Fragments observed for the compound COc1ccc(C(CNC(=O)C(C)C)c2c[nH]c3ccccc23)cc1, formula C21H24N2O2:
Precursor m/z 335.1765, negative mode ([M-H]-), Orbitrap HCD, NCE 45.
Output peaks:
# S over 30%
86.0604, 220.0760 [C15H10NO-]
# M 5 to 30%
41.9980 [CNO-]
